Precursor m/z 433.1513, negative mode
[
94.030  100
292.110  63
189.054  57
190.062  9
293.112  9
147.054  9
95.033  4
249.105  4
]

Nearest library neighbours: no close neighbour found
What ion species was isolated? [M+HCOO]-
Formula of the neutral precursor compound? C22H20N4O3
Determine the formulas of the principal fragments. 292.110 C17H14N3O2-; 94.030 C5H4NO-
Detected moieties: amide; benzene ring; pyridine; furan; pyrazole
Structural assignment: Cn1cc(C(=O)NCc2ccc(Cn3ccccc3=O)cc2)c(-c2ccoc2)n1
Name: 3-(furan-3-yl)-1-methyl-N-({4-[(2-oxo-1,2-dihydropyridin-1-yl)methyl]phenyl}methyl)-1H-pyrazole-4-carboxamide
Instrument: Bruker timsTOF Pro 2
Energy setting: 40 eV
Collision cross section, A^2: 210.5
